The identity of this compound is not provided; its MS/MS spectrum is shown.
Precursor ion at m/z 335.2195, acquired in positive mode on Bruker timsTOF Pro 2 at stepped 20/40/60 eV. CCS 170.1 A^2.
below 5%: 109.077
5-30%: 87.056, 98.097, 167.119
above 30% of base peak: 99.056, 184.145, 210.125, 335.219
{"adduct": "[M+H]+", "formula": "C16H26N6O2", "smiles": "Cn1cc(CCNC(=O)N2CCC(CN3CCNC3=O)CC2)cn1"}
